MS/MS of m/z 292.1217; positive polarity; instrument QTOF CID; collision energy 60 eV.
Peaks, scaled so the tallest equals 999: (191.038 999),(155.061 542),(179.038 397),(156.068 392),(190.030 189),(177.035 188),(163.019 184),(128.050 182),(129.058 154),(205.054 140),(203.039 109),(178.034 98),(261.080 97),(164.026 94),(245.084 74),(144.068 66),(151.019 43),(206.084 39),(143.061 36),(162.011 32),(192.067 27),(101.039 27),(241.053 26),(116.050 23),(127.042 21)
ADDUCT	[M+H]+
FORMULA	C15H18ClN3O
FRAGMENTS	205.054 C11H10ClN2+, 203.039 C11H8ClN2+, 191.038 C10H8ClN2+, 179.038 C9H8ClN2+, 156.068 C10H8N2+, 155.061 C10H7N2+, 129.058 C9H7N+, 128.050 C9H6N+
SMILES	NCC1(O)CCN(c2ccnc3c(Cl)cccc23)CC1
NAME	4-(aminomethyl)-1-(8-chloroquinolin-4-yl)piperidin-4-ol
